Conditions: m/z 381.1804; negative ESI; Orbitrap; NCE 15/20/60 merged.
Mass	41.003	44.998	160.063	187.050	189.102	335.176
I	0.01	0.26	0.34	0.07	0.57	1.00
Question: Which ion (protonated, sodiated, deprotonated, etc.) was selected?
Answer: [M+HCOO]-
Question: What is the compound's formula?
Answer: C21H24N2O2
Question: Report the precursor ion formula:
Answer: C22H25N2O4-
Question: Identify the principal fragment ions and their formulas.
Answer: 335.176 C21H23N2O2-, 189.102 C11H13N2O-, 187.050 C10H7N2O2-, 160.063 C9H8N2O-
Question: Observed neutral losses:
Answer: CH2O2 (formic acid from the adduct) to 335.176
Question: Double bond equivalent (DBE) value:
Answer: 11
Question: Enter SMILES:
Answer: CCN1C(=O)CCc2cc(NC(=O)CCCc3ccccc3)ccc21
